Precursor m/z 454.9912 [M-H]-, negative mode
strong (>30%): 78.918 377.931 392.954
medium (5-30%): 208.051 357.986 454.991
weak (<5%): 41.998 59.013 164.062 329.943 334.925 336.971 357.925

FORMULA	C17H15BrClFN4O3
FRAGMENTS	392.954 C15H8BrClFN4O-; 329.943 C14H6BrClN3-; 41.998 CNO-
DIAGNOSTIC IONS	41.998 = cyanate
NAME	Selumetinib
SMILES	Cn1cnc2c(F)c(Nc3ccc(Br)cc3Cl)c(C(=O)NOCCO)cc21
INSTRUMENT	Orbitrap ID-X
COLLISION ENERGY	NCE 30%
